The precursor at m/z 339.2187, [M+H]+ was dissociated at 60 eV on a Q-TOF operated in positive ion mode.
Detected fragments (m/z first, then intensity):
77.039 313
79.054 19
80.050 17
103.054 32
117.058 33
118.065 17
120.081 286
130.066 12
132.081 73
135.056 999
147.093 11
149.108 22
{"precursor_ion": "C20H27N4O+", "formula": "C20H26N4O", "rdbe": "10", "smiles": "CC(C)(C)n1nc(C(=O)Nc2ccc3c(c2)CNCC3)cc1C1CC1", "name": "1-tert-butyl-5-cyclopropyl-N-(1,2,3,4-tetrahydroisoquinolin-7-yl)-1H-pyrazole-3-carboxamide"}
